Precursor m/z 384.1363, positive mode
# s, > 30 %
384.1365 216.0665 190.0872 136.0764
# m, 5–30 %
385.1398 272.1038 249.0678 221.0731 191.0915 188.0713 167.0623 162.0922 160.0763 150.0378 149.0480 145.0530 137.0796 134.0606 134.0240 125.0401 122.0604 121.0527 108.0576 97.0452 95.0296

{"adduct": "[M+H]+", "neutral_mass": "383.1281", "formula": "C20H18FN3O4", "fragments": "249.0678 C12H10FN2O3+; 221.0731 C11H10FN2O2+; 167.0623 C8H8FN2O+; 134.0606 C8H8NO+; 125.0401 C7H6FO+; 121.0527 C7H7NO+; 97.0452 C6H6F+; 95.0296 C6H4F+", "groups": "lactam; methoxy; benzene ring; aryl fluoride", "smiles": "COc1ccc(N2CC(c3nc(COc4cccc(F)c4)no3)CC2=O)cc1", "instrument": "Bruker timsTOF Pro 2", "collision_energy": "20/40/60 eV combined", "ccs": "184.0"}
